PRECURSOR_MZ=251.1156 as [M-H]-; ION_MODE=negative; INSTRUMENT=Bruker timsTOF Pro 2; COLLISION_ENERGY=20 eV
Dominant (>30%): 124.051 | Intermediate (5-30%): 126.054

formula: C11H16N4O3
precursor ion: C11H15N4O3-
fragments: 124.051 C5H6N3O-
smiles: COc1nccc(NC(=O)NC2(CO)CCC2)n1
